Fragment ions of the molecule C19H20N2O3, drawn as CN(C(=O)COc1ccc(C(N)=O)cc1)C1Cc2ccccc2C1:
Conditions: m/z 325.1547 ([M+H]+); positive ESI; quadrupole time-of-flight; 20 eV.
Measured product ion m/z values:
116.0625	45	C9H8+
117.0703	420	C9H9+
146.0976	22	C10H12N+
150.0553	40	C8H8NO2+
160.1130	21	C11H14N+
166.0868	53	C9H12NO2+
178.0506	45	C9H8NO3+
188.1079	43	C12H14NO+
192.0660	46	C10H10NO3+
209.0928	864	C10H13N2O3+
308.1278	23	C19H18NO3+
325.1553	999	C19H21N2O3+
Ion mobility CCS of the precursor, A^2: 187.4
